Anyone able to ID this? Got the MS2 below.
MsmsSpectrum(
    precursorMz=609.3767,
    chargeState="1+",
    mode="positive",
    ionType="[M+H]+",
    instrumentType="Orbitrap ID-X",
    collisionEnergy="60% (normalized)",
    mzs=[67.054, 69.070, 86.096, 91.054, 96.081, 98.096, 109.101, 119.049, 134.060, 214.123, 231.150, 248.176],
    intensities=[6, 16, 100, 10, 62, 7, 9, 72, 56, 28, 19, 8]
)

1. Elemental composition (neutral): C33H48N6O5
2. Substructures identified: amide; primary amine; benzene ring; piperidine
3. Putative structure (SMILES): C1CCCC(CC(NC(=O)c2ccno2)C(=O)NC(C(=O)NCc2cccc(C(=O)N3CCC(CN)CC3)c2)C(C)CC)C1
